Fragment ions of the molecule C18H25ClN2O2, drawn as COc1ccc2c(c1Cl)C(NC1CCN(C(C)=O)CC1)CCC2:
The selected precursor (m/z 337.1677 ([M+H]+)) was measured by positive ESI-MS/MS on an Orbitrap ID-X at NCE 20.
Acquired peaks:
         m/z Relative (%)          ion
     84.0805            3      C5H10N+
    126.0911           16     C7H12NO+
    143.1177          100    C7H15N2O+
    195.0572           87   C11H12ClO+
